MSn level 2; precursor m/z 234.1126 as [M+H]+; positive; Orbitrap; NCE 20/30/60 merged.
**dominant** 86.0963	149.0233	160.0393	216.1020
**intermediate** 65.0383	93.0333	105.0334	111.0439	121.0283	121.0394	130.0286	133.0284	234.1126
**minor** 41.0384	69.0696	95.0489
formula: C13H15NO3
smiles: O=C(O)c1ccccc1C(=O)N1CCCCC1
